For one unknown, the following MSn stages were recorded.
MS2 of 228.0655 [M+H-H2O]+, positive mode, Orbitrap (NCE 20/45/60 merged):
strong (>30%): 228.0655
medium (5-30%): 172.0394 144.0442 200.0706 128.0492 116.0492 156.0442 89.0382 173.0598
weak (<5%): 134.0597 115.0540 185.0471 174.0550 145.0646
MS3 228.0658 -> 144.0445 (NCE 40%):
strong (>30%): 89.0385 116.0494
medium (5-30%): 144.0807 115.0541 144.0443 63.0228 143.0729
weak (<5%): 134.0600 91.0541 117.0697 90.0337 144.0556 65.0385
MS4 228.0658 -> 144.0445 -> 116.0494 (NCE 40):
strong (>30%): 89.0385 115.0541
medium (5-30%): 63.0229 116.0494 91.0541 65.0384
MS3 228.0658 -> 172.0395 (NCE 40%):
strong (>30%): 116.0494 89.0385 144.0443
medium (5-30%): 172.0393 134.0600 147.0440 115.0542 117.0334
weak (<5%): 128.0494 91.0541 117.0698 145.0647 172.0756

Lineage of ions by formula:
C13H10NO3+ -(C4H4O2)-> C9H6NO+ -(CO)-> C8H6N+
C13H10NO3+ -(C3H4O)-> C10H6NO2+
Q: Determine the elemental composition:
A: C13H11NO4
Q: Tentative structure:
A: O=C(O)c1c[nH]cc1-c1ccc2c(c1)OCCO2
